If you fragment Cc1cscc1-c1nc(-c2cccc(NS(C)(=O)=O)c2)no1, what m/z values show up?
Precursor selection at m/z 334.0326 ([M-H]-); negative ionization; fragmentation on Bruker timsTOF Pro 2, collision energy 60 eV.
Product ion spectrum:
91.0302,107; 97.0118,184; 104.0385,44; 117.0451,21; 122.0066,671; 130.0405,44; 131.0481,93; 132.0560,118; 144.0561,22; 165.0128,999
CCS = 182.3
